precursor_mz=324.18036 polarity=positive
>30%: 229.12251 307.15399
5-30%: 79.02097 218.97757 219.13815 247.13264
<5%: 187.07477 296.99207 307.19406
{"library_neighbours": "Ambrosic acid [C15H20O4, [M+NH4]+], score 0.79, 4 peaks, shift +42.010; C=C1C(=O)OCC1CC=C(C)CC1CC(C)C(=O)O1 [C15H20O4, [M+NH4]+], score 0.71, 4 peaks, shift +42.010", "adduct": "[M+NH4]+", "neutral_mass": "306.1467", "formula": "C17H22O5", "fragments": "307.15399 C17H23O5+; 247.13264 C15H19O3+; 229.12251 C15H17O2+", "class": "Lipids and lipid-like molecules > Prenol lipids > Terpene lactones", "np_class": "Terpenoids / Sesquiterpenoids", "groups": "ester; lactone; alcohol", "name": "(9a-hydroxy-3,8a-dimethyl-5-methylidene-2-oxo-4,4a,6,7,8,9-hexahydrobenzo[f][1]benzofuran-8-yl) acetate", "smiles": "C=C1CCC(OC(C)=O)C2(C)CC3(O)OC(=O)C(C)=C3CC12", "main_family": "Apiaceae", "instrument": "Orbitrap ID-X", "collision_energy": "NCE 15"}
